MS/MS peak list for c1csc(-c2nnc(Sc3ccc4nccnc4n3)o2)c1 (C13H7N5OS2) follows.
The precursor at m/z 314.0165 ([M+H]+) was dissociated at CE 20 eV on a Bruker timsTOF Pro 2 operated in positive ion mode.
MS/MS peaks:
150.997 100%
205.018 50%
314.018 12%
123.002 11%
126.967 11%
162.012 9%
108.998 7%
